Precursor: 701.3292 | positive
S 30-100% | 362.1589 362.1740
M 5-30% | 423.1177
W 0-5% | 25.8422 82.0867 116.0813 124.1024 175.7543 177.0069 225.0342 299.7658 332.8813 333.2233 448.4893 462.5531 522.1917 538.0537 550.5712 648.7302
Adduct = [2M+Na]+
Neutral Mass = 339.1695
Formula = C18H21N5O2
Groups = phenol, aniline nitrogen, urea, benzene ring, piperazine, pyrimidine
Smiles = O=C(Nc1cnc(C2CC2)nc1)N1CCN(c2ccc(O)cc2)CC1
Instrument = Bruker timsTOF Pro 2
Collision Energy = 20 eV
Ccs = 270.5
